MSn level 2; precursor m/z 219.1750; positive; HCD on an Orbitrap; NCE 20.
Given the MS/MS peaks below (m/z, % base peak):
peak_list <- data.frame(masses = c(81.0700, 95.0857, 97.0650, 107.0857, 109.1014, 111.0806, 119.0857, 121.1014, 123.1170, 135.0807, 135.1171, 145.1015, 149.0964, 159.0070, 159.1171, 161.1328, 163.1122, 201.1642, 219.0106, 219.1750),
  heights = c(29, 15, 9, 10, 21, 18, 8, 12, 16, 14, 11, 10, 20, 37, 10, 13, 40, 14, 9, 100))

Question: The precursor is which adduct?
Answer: [M+H]+
Question: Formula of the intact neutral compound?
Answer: C15H22O
Question: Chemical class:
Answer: Prenol lipids / Sesquiterpenoids
Question: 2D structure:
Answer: C=C(C)C1CCC2=CC(=O)CC(C)C2(C)C1
Question: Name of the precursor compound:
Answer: Nootkatone
